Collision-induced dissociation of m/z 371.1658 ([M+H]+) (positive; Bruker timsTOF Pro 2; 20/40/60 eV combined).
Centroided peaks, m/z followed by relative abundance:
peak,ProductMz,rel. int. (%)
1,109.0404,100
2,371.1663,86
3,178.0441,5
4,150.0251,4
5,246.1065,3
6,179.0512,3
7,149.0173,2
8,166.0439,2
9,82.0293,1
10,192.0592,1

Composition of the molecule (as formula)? C18H22N6OS. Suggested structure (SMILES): Cc1csc2ncnc(N3CCC(CNC(=O)c4cnn(C)c4)CC3)c12.
